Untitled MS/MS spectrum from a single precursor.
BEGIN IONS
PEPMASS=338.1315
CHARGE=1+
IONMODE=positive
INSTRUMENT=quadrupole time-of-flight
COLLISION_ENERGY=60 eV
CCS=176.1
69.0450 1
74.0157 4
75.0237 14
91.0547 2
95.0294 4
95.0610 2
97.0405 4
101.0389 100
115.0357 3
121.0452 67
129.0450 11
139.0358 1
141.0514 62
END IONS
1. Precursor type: [M+H]+
2. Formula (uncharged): C16H17F2N3O3
3. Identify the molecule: 2-(2,6-difluorophenyl)-1-{3-[(3-methyl-1,2,4-oxadiazol-5-yl)methoxy]azetidin-1-yl}propan-1-one
4. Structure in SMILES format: Cc1noc(COC2CN(C(=O)C(C)c3c(F)cccc3F)C2)n1
